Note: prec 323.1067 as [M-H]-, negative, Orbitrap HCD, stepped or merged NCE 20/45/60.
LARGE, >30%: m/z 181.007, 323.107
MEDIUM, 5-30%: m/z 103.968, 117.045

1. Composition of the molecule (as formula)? C15H20N2O4S
2. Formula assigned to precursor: C15H19N2O4S-
3. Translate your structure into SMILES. C(C(CC(=O)O)NS(=O)(=O)c1ccccc1C#N)C(C)(C)C
